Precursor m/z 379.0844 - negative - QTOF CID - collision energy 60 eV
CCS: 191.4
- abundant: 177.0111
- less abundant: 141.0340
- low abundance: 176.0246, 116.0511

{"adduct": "[M-H]-", "candidate_formulas": "C21H17ClN2O3 (-2.9 ppm), C17H18F2N4S2 (-6.4 ppm), C11H17F5N4O3S (-6.5 ppm); 165 CHNOPSFCl formulas within 10 ppm", "formula": "C21H17ClN2O3", "fragments": "177.0111 C10H6ClO-, 141.0340 C10H5O-", "smiles": "O=C(COc1ccc(Cl)c2ccccc12)N1c2ccccc2CC1C(N)=O"}
